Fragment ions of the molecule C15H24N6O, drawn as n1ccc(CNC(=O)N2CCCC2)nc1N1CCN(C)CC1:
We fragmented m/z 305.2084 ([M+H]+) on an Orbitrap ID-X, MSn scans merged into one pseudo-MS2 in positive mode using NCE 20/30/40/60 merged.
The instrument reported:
[
peak 55.0542 I=7 "C4H7+"
peak 58.0651 I=6 "C3H8N+"
peak 66.0338 I=4 "C4H4N+"
peak 80.0495 I=10 "C5H6N+"
peak 81.0447 I=5 "C4H5N2+"
peak 93.0447 I=4 "C5H5N2+"
peak 98.0600 I=4 "C5H8NO+"
peak 107.0604 I=7 "C6H7N2+"
peak 111.0553 I=4 "C5H7N2O+"
peak 133.0635 I=14 "C7H7N3+"
peak 134.0713 I=19 "C7H8N3+"
peak 135.0791 I=11 "C7H9N3+"
peak 149.0823 I=6 "C7H9N4+"
peak 177.0772 I=100 "C8H9N4O+"
peak 234.1351 I=78 "C11H16N5O+"
peak 305.2088 I=11 "C15H25N6O+"
]
